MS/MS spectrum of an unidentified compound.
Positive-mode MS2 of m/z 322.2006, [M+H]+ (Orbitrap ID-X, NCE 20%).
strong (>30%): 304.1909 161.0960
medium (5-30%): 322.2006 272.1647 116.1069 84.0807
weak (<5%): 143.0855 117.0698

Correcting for [M+H]+, the parent compound comes out at 322.2006 - 1.0073 = 321.1933 Da.
7 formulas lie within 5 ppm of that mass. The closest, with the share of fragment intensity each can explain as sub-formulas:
C13H28ClN5O2 +0.5 ppm, 6%
C12H28N5O3P +1.1 ppm, 6%
C16H29F2NOS -1.5 ppm, 46%
C18H27NO4 -2.1 ppm, 93%
C11H27N7O2S -4.3 ppm, 53%
The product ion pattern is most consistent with C18H27NO4 (mass error -2.1 ppm, RDBE 6).
So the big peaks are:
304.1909 C18H26NO3+, loss of water (H2O)
272.1647 C17H22NO2+, loss of CH6O2
161.0960 C11H13O+, loss of C7H15NO3
116.1069 C6H14NO+, loss of C12H14O3
84.0807 C5H10N+, loss of C13H18O4
Substructures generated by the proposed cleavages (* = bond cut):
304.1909 *C(C)(CCOC)CNC(=O)C1(c2ccccc2)CCOCC1
272.1647 *CCC(*)(C)CNC(=O)C1(c2ccccc2)CCOCC1
161.0960 *C1(c2ccccc2)CCOCC1
116.1069 *NCC(*)(C)CCOC
Taken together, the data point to OC(C)(CCOC)CNC(=O)C1(c2ccccc2)CCOCC1 (C18H27NO4).
